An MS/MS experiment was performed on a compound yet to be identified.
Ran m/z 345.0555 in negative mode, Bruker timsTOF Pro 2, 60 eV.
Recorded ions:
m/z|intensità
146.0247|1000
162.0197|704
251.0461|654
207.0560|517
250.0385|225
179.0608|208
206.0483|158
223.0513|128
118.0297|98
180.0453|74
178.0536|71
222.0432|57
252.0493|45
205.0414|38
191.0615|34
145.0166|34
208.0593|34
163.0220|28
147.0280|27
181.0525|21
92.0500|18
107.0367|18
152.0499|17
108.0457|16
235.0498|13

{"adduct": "[M-H]-", "formula": "C16H14N2O5S", "smiles": "CCOc1ccccc1NS(=O)(=O)c1ccc2c(c1)C(=O)NC2=O", "name": "N-(2-ethoxyphenyl)-1,3-dioxo-2,3-dihydro-1H-isoindole-5-sulfonamide"}
